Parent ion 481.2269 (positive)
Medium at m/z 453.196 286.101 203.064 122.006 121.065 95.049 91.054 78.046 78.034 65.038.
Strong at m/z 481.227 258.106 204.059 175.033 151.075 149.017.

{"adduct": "[M+H]+", "candidate_formulas": "C26H32N4O3S (+0.2 ppm), C16H30F2N10O3S (+1.1 ppm), C20H33N8O2PS (+2.4 ppm), C17H31F2N8O4P (+4.6 ppm); 117 CHNOPSFCl formulas within 5 ppm", "formula": "C26H32N4O3S", "diagnostic_ions": "91.054 = benzyl/tropylium", "smiles": "COc1cc(CNC(=O)C2CCN(c3nc(C4CCC4)nc4csc(C)c34)CC2)cc(OC)c1", "name": "1-{2-CYCLOBUTYL-5-METHYLTHIENO[3,4-D]PYRIMIDIN-4-YL}-N-[(3,5-DIMETHOXYPHENYL)METHYL]PIPERIDINE-4-CARBOXAMIDE", "instrument": "Orbitrap ID-X, MSn scans merged into one pseudo-MS2", "collision_energy": "stepped or merged NCE 20/40/60"}
